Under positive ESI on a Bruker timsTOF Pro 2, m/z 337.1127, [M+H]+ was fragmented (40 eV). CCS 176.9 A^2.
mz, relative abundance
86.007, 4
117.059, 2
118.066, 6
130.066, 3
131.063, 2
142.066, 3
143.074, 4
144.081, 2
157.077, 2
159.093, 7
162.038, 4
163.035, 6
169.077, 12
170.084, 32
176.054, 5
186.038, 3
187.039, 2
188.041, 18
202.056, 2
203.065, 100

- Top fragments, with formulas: 203.065 C11H11N2S+, 188.041 C10H8N2S+, 86.007 C3H4NS+
- Write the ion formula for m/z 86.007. C3H4NS+
- What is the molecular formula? C18H16N4OS
- What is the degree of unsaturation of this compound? 13
- Identify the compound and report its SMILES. c1(Nc2ccccc2C)nc(Cn2ccc(C)c(C#N)c2=O)cs1
- Name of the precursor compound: 4-methyl-1-({2-[(2-methylphenyl)amino]-1,3-thiazol-4-yl}methyl)-2-oxo-1,2-dihydropyridine-3-carbonitrile
